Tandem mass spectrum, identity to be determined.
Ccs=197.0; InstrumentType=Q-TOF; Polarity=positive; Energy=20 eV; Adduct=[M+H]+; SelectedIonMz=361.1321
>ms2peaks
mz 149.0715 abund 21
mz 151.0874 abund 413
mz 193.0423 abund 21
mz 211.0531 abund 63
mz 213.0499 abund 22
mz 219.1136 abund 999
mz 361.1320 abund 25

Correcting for [M+H]+, the parent compound comes out at 361.1321 - 1.0073 = 360.1248 Da.
Mass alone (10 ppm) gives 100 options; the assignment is C19H21ClN2O3, error +2.1 ppm, RDBE 10.
Diagnostic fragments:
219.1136 C12H15N2O2+, loss of C7H7ClO
211.0531 C11H12ClO2+, loss of C8H10N2O
151.0874 C8H11N2O+, loss of C11H11ClO2
Observed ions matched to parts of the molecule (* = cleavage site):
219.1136 *CCCC(=O)Nc1ccc(NC(C)=O)cc1
211.0531 *C(=O)CCCOc1ccc(Cl)cc1C
151.0874 *Nc1ccc(NC(C)=O)cc1
Best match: CC(=O)Nc1ccc(NC(=O)CCCOc2ccc(Cl)cc2C)cc1 [C19H21ClN2O3]
